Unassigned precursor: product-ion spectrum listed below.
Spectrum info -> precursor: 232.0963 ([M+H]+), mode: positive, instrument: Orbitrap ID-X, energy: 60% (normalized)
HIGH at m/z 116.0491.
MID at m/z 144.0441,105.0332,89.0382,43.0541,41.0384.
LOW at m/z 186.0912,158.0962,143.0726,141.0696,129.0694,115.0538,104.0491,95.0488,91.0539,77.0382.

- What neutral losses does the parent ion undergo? C4H8O2 (C4H8O2) to 144.0441
- Which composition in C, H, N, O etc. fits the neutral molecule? C13H13NO3
- Which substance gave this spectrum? 2-phenyl-5-(propan-2-yl)-1,3-oxazole-4-carboxylic acid
- Molecular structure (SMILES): CC(C)c1oc(-c2ccccc2)nc1C(=O)O
